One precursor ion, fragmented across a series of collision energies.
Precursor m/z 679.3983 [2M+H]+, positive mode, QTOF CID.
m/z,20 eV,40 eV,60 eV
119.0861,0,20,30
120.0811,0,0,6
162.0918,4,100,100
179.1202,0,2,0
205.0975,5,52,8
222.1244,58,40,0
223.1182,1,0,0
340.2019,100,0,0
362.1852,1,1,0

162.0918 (C10H12NO+) becomes the base peak at high energy, while 340.2019 (C20H26N3O2+) holds that role at low energy.
Q: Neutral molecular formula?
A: C20H25N3O2
Q: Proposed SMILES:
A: CC(=O)Nc1cccc(C(C)NC(=O)NC(C)c2ccccc2C)c1
Q: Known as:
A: N-{3-[1-({[1-(2-methylphenyl)ethyl]carbamoyl}amino)ethyl]phenyl}acetamide
